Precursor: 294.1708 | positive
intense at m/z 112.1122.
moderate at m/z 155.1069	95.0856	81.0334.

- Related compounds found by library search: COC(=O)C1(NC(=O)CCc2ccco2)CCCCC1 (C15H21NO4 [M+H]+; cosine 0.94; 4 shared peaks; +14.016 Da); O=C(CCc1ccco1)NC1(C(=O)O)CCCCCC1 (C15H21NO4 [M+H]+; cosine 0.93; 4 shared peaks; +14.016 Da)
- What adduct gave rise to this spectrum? [M+H]+
- What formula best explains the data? C16H23NO4
- Precursor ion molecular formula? C16H24NO4+
- In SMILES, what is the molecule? COC(=O)C1(NC(=O)CCc2ccco2)CCCCCC1
- Instrument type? Bruker timsTOF Pro 2
- Collision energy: 40 eV
- Collision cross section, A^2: 163.3
